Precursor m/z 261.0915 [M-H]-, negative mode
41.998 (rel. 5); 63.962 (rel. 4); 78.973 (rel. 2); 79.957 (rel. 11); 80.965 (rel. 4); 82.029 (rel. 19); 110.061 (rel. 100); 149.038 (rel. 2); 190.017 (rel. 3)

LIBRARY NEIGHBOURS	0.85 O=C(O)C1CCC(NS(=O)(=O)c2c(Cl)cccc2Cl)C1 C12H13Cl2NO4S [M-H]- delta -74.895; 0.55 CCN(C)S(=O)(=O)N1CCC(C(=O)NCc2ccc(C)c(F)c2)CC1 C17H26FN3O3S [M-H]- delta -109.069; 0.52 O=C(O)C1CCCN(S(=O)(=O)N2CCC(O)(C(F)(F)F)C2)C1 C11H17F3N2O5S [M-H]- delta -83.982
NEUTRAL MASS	262.0987
FORMULA	C10H18N2O4S
PRECURSOR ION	C10H17N2O4S-
FRAGMENTS	110.061 C6H8NO-, 82.029 C4H4NO-, 79.957 O3S-
SMILES	O=C(O)C1CCC(NS(=O)(=O)N2CCCC2)C1
INSTRUMENT	Orbitrap ID-X
COLLISION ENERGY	60% (normalized)
